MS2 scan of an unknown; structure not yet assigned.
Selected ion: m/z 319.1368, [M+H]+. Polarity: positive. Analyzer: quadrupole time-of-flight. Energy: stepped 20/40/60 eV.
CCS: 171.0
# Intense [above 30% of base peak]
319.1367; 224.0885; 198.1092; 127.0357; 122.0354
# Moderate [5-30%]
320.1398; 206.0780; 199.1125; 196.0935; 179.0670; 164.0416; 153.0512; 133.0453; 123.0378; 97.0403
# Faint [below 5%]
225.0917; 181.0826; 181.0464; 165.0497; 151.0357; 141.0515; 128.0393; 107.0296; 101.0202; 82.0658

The [M+H]+ assignment implies a neutral mass of 319.1368 - 1.0073 = 318.1295 Da.
Of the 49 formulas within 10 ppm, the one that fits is C16H16F2N4O (+1.0 ppm, RDBE 10).
Major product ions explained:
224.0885 C12H12F2NO+, loss of C4H5N3
198.1092 C11H14F2N+, loss of C5H3N3O
153.0512 C9H7F2+, loss of C7H10N4O
127.0357 C7H5F2+, loss of C9H12N4O
122.0354 C5H4N3O+, loss of C11H13F2N
Explained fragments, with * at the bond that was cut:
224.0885 *C(=O)N1CCCC(c2ccc(F)c(F)c2)C1
198.1092 *N1CCCC(c2ccc(F)c(F)c2)C1
127.0357 *C(*)c1ccc(F)c(F)c1
122.0354 *C(=O)Nc1ccnnc1
Spectrum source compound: c1cc(F)c(F)cc1C1CCCN(C(=O)Nc2ccnnc2)C1, C16H16F2N4O.
